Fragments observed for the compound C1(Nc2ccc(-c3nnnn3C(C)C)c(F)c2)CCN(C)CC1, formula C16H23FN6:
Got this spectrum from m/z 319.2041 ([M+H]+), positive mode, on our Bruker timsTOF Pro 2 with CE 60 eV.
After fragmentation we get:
70.066;21 "C4H8N+"
82.066;7 "C5H8N+"
96.081;17 "C6H10N+"
98.097;100 "C6H12N+"
122.040;7 "C7H5FN+"
137.054;12
CCS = 182.8
